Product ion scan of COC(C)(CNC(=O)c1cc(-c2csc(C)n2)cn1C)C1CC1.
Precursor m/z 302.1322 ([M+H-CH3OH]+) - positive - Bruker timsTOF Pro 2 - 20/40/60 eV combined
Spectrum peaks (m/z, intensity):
LARGE: 205.044 [C10H9N2OS+]
MEDIUM: 136.022 162.026 [C8H6N2S+] 177.049 [C9H9N2S+] 302.133 [C16H20N3OS+]
SMALL: 94.996 104.050 [C7H6N+] 109.011 190.021 [C9H6N2OS+]
CCS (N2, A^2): 176.2
